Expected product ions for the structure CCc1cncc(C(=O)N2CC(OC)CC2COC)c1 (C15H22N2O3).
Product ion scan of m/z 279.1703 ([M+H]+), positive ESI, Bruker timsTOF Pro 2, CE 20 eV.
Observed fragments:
strong (>30%): 279.1710 [C15H23N2O3+] 247.1447 [C14H19N2O2+] 134.0609 [C8H8NO+]
weak (<5%): 136.0762 [C8H10NO+] 106.0664 [C7H8N+]
Ion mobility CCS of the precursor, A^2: 169.7
